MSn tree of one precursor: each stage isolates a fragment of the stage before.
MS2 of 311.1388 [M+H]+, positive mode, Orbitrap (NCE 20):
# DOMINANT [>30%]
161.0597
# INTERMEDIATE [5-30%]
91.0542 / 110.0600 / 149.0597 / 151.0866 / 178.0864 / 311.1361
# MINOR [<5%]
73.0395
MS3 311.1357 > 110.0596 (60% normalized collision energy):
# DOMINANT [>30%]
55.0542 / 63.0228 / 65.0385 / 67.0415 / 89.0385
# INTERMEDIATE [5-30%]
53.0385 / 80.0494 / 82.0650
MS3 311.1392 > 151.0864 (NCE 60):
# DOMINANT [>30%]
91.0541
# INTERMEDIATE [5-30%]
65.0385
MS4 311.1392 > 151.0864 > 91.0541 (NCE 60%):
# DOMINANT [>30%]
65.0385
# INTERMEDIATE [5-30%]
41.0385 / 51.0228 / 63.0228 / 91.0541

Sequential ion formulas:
C18H19N2O3+ -(C12H11NO2)-> C6H8NO+
C18H19N2O3+ -(C10H8O2)-> C8H11N2O+ -(CH4N2O)-> C7H7+
Formula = C18H18N2O3
Smiles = O=C(NCc1ccccc1)NCC(c1ccco1)c1ccco1
